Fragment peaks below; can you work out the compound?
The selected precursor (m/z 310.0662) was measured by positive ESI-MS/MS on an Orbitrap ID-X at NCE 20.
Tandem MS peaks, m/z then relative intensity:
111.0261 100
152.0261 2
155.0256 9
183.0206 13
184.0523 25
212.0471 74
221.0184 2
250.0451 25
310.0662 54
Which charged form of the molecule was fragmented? [M+H]+. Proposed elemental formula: C15H16ClNO2S. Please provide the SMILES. COC(=O)C(NCCc1cccs1)c1ccccc1Cl.
